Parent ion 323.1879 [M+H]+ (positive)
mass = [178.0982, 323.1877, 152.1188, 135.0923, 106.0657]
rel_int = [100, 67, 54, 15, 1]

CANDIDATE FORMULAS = C16H23FN4O2 (+0.4 ppm), C19H22N4O (+3.9 ppm), C15H27FO6 (+4.5 ppm), C14H28FN2O3P (-4.8 ppm), C15H28ClFN2O2 (-5.3 ppm); 23 CHNOPSFCl formulas within 10 ppm
FORMULA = C19H22N4O
PRECURSOR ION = C19H23N4O+
SMILES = c1cccc2c1CC1C(NC(=O)NCc3cccc(N(C)C)n3)C21
INSTRUMENT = Bruker timsTOF Pro 2
COLLISION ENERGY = 20 eV
CCS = 183.1
